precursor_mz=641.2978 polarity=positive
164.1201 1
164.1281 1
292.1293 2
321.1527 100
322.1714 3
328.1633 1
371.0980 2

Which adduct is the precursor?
[2M+H]+
MolecularFormula:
C16H18F2N4O
Report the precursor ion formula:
C32H37F4N8O2+
For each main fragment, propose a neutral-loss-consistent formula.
321.1527 C16H19F2N4O+
Elucidated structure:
O=C(NCCc1nnc2n1CCCCC2)c1cc(F)ccc1F
Which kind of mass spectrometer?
Bruker timsTOF Pro 2
Collision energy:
40 eV
Collision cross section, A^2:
238.6
